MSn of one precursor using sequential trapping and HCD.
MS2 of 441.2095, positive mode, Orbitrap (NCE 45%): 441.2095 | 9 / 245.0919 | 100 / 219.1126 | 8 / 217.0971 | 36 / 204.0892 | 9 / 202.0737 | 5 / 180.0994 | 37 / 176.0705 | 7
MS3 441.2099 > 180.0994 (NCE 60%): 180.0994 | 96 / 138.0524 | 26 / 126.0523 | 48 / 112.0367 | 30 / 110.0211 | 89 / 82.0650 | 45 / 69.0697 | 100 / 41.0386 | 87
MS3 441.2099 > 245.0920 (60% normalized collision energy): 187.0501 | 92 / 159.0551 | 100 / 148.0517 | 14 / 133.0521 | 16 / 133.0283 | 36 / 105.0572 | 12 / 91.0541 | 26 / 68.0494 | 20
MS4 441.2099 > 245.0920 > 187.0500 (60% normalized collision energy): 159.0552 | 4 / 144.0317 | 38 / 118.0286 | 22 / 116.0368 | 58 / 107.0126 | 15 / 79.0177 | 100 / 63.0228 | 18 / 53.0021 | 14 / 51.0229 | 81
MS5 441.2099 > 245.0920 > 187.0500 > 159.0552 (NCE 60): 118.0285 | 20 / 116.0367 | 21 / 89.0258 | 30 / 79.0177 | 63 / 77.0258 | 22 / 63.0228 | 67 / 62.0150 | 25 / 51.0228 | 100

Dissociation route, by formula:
C21H28F3N4O3+ -(C13H15N3O3)-> C8H13F3N+
C21H28F3N4O3+ -(C8H15F3N2)-> C13H13N2O3+ -(C3H6O)-> C10H7N2O2+ -(CO)-> C9H7N2O+
Question: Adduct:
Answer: [M+H]+
Question: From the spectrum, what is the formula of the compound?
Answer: C21H27F3N4O3
Question: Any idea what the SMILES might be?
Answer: FC(F)(F)CN1CCC(CNC(=O)c2cc(-c3cc(OC)ccc3OC)nn2C)CC1
